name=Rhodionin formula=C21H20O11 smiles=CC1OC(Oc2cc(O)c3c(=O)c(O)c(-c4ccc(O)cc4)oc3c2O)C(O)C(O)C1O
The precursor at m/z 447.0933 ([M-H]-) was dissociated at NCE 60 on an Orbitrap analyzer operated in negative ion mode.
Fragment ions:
139.0031:9 201.0548:7 211.0395:8 227.0342:7 229.0497:9 239.0339:6[C14H7O4-] 255.0293:11[C14H7O5-] 301.0341:100[C15H9O7-]
